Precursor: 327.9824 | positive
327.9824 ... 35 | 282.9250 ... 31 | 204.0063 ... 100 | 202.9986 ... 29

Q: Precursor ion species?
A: [M+H]+
Q: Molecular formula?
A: C13H14BrNS2
Q: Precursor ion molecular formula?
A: C13H15BrNS2+
Q: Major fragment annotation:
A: 282.9250 C11H8BrS2+; 204.0063 C11H8S2+; 202.9986 C11H7S2+
Q: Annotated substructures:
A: tertiary amine; benzene ring; thiophene; aryl bromide
Q: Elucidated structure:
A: CN(C)Cc1ccccc1Sc1ccc(Br)s1
Q: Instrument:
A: Orbitrap ID-X
Q: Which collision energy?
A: NCE 20
